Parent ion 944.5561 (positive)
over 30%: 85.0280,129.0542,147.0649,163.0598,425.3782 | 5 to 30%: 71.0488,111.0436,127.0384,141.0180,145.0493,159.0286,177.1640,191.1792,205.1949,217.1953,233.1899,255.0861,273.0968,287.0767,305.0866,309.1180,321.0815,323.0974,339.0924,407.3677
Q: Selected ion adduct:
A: [M+NH4]+
Q: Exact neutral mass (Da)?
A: 926.5239
Q: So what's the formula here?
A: C48H78O17
Q: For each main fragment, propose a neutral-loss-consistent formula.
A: 425.3782 C30H49O+; 163.0598 C6H11O5+; 147.0649 C6H11O4+; 129.0542 C6H9O3+; 85.0280 C4H5O2+
Q: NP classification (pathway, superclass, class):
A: Terpenoids / Triterpenoids / Oleanane triterpenoids
Q: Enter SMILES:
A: CC1OC(OC2C(OC3C(OC4CCC5(C)C(CCC6(C)C5CC=C5C7CC(C)(C)CC(O)C7(C)CCC56C)C4(C)C)OC(C(=O)O)C(O)C3O)OC(CO)C(O)C2O)C(O)C(O)C1O
Q: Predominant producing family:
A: Fabaceae
Q: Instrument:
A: Orbitrap ID-X
Q: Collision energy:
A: NCE 20%
